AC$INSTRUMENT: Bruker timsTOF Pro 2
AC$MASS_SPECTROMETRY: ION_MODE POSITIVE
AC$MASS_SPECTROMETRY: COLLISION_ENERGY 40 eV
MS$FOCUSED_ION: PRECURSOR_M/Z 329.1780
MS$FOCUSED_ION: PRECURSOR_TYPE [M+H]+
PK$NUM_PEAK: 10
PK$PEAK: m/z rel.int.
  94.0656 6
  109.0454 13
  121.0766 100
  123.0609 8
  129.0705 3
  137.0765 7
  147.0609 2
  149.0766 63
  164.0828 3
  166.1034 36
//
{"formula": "C18H21FN4O", "smiles": "CC1c2ccc(F)cc2CCN1C(=O)NC1CCc2cn[nH]c2C1"}
